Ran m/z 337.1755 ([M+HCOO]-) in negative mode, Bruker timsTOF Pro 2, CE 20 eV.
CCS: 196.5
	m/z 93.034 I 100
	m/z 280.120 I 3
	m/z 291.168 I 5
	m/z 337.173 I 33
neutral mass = 292.1787
formula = C16H24N2O3
precursor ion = C17H25N2O5-
fragments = 93.034 C6H5O-
smiles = CC1(NC(=O)NC(C)C(C)Oc2ccccc2)CCOC1
